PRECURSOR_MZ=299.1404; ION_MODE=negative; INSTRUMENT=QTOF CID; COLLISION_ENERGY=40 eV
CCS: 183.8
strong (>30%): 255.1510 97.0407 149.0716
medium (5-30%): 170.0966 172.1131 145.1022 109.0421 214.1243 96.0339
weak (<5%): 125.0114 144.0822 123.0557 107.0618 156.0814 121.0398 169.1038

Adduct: [M-H]-
Formula: C17H20N2O3
Smiles: c1oc(CN2CCCC2c2cc(C)ccc2C)nc1C(=O)O
Name: 2-{[2-(2,5-dimethylphenyl)pyrrolidin-1-yl]methyl}-1,3-oxazole-4-carboxylic acid
